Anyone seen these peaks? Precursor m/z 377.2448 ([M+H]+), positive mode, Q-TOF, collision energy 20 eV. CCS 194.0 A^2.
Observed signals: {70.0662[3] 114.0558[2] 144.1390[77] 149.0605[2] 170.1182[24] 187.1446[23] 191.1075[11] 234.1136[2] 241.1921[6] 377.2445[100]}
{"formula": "C21H32N2O4", "smiles": "CC(C)COC1CCN(C(=O)NCC(C)(C)c2ccc3c(c2)OCCO3)C1"}
